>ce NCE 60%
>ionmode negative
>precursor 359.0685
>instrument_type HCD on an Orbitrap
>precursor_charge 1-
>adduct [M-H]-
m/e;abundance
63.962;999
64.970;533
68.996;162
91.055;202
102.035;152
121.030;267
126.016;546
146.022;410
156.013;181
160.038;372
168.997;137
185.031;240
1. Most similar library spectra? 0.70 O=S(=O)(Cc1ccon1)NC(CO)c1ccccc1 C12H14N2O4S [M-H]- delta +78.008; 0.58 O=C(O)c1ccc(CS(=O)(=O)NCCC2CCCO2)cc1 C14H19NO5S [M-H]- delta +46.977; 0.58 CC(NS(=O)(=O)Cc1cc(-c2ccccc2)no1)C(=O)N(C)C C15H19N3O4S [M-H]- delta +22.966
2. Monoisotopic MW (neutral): 360.0755
3. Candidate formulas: C17H13FN2O6 (0.0 ppm), C7H17ClF4N6O2S (-0.2 ppm), C15H15F3N2O3S (+0.6 ppm), C11H19Cl2FN4O4 (-2.7 ppm), C10H16ClF3N6OS (+3.0 ppm); 73 CHNOPSFCl formulas within 5 ppm
4. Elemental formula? C15H15F3N2O3S
5. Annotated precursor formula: C15H14F3N2O3S-
6. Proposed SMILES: COCc1ccccc1S(=O)(=O)NCc1cccc(C(F)(F)F)n1
